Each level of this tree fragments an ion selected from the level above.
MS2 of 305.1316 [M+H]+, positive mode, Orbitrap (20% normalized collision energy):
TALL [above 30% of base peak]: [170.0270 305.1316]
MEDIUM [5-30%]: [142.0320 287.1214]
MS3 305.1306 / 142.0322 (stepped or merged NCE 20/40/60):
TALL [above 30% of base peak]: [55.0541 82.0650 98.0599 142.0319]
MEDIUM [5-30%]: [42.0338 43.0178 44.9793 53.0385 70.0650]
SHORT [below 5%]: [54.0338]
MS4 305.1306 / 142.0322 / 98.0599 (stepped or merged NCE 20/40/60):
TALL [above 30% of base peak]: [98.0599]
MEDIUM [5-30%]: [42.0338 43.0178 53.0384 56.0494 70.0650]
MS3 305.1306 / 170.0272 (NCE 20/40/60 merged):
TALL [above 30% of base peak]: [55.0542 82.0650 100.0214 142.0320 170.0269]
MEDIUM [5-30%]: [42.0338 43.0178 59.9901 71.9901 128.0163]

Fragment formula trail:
C16H21N2O2S+, minus C10H13NO gives C6H8NOS+, minus CS gives C5H8NO+
C16H21N2O2S+, minus C9H13N gives C7H8NO2S+
Which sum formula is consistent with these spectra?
C16H20N2O2S
Suggested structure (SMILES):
CCc1cccc(C)c1NC(=O)CSc1nc(C)c(C)o1
Common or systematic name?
2-[(4,5-dimethyl-1,3-oxazol-2-yl)sulfanyl]-N-(2-ethyl-6-methylphenyl)acetamide
